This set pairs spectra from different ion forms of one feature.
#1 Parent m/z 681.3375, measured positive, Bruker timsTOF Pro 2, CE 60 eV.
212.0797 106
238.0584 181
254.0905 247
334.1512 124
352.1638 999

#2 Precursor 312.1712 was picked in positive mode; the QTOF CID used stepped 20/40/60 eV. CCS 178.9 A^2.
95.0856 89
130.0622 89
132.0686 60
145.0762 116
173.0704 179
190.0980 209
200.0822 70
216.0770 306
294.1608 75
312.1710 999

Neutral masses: 329.1741 from 681.3375 as [2M+Na]+; 329.1745 from 312.1712 as [M+H-H2O]+.
Formula	C18H23N3O3
Fragments	from the [M+H-H2O]+ precursor, 216.0770 C11H10N3O2+; 190.0980 C10H12N3O+; 173.0704 C10H9N2O+; 145.0762 C9H9N2+; 95.0856 C7H11+
Smiles	Cc1c[nH]c(=O)n1-c1cccc(NC(=O)CC2(O)CCCCC2)c1
Name	2-(1-hydroxycyclohexyl)-N-[3-(5-methyl-2-oxo-2,3-dihydro-1H-imidazol-1-yl)phenyl]acetamide
